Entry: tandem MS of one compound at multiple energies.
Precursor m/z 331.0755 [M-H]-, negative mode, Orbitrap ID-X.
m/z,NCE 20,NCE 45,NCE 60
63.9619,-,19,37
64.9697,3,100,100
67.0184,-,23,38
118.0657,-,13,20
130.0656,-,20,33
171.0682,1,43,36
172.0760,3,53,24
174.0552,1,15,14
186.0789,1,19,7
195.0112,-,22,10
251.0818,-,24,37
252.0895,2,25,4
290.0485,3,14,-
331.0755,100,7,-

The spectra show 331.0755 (C16H15N2O4S-) as the strongest signal at low energy, with 64.9697 (HO2S-) taking its place at high energy.
- Which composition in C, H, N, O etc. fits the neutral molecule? C16H16N2O4S
- Annotation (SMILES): Cc1noc(C)c1-c1ccc(S(=O)(=O)NCc2ccco2)cc1
- Which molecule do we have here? 4-(3,5-DIMETHYL-1,2-OXAZOL-4-YL)-N-[(FURAN-2-YL)METHYL]BENZENE-1-SULFONAMIDE
